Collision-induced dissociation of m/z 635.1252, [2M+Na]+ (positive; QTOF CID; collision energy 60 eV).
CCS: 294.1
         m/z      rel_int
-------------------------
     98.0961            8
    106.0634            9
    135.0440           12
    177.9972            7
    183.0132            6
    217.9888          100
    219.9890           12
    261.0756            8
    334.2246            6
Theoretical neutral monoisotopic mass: 306.0674. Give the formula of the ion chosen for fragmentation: C28H28N4NaO8S2+. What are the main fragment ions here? 106.0634 C5H9NNa+; 98.0961 C6H12N+. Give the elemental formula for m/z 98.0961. C6H12N+. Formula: C14H14N2O4S. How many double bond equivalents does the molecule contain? 9. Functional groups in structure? carboxylic acid; amide; piperidine; thiophene. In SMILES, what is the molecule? O=C(O)C1CCCCN1C(=O)c1ncoc1-c1cccs1. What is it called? 1-[5-(thiophen-2-yl)-1,3-oxazole-4-carbonyl]piperidine-2-carboxylic acid.
